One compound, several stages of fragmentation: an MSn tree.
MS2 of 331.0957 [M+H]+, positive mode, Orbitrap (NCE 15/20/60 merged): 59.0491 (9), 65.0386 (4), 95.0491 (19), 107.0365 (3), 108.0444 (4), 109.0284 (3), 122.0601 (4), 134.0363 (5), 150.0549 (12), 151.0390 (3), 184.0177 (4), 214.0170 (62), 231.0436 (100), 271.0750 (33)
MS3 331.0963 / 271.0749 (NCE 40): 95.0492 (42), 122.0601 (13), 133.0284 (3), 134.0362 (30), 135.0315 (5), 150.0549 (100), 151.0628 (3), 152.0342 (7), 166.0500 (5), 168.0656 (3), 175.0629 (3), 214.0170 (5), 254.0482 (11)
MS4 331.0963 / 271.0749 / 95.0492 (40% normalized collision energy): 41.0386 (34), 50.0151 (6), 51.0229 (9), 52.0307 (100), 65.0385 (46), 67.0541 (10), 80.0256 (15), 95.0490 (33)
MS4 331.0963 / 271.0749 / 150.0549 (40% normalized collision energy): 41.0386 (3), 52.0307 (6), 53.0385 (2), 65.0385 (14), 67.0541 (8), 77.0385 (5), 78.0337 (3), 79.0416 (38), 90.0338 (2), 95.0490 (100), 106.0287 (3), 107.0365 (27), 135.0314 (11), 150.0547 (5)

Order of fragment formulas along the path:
C13H19N2O6S+, minus C2H4O2 gives C11H15N2O4S+, minus C3H7NO2S gives C8H8NO2+
formula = C13H18N2O6S
smiles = COc1ccc(S(=O)(=O)NC(C)(C)CC(=O)O)cc1C(N)=O
